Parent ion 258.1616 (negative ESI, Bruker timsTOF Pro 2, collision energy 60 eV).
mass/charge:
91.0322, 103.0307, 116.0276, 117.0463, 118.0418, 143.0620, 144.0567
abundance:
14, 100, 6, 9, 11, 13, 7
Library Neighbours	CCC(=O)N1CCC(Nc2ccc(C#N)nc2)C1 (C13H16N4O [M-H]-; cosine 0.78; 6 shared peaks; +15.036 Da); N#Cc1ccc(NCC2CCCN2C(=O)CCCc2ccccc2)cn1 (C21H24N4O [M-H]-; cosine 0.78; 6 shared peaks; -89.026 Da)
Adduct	[M-H]-
Formula	C15H21N3O
Rdbe	7
Smiles	COCCC1(CNc2ccc(C#N)nc2)CCCC1
Name	5-({[1-(2-methoxyethyl)cyclopentyl]methyl}amino)pyridine-2-carbonitrile
